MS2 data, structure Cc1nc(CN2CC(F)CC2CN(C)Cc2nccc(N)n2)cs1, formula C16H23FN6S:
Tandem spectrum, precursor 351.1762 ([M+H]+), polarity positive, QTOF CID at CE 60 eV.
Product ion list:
70.9960:36 112.0222:100[C5H6NS+] 213.0873:2
CCS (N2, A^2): 177.2
